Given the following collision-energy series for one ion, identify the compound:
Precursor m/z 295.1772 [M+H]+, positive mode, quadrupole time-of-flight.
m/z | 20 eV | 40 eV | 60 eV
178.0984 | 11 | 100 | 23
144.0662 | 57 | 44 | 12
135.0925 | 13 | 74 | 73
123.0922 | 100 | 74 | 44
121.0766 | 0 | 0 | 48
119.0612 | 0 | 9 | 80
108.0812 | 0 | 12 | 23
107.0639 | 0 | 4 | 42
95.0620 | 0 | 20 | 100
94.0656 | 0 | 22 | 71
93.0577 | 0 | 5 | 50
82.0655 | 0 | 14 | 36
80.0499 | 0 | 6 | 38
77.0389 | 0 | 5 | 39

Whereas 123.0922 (C7H11N2+) is the most intense fragment under gentle conditions, 95.0620 (C5H7N2+) prevails under harsh ones.
Interpreted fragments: 178.0984 C9H12N3O+; 144.0662 C6H10NO3+; 135.0925 C8H11N2+; 123.0922 C7H11N2+; 121.0766 C7H9N2+; 119.0612 C7H7N2+; 95.0620 C5H7N2+; 94.0656 C6H8N+
Give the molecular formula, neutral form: C14H22N4O3
What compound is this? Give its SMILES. Cn1ncc(C2CC2)c1CNC(=O)N1CC(O)CC1CO
